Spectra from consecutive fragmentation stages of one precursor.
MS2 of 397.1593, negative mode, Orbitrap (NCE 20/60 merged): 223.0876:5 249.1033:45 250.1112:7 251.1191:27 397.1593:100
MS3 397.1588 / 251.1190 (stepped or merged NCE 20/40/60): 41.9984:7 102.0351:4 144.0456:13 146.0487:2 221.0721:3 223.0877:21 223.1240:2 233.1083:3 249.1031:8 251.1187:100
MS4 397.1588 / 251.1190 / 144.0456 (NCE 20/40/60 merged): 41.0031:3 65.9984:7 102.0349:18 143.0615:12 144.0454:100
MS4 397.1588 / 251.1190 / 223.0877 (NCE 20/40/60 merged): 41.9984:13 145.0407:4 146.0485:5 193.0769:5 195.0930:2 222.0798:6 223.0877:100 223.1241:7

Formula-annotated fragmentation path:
C22H25N2O3S-, minus C6H10O2S gives C16H15N2O-, minus C7H9N gives C9H6NO-
C22H25N2O3S-, minus C6H10O2S gives C16H15N2O-, minus C2H4 gives C14H11N2O-
Q: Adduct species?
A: [M-H]-
Q: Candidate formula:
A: C22H26N2O3S
Q: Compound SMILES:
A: O=C(c1ccccc1)N1CCCc2ccc(NS(=O)(=O)C3CCCCC3)cc21
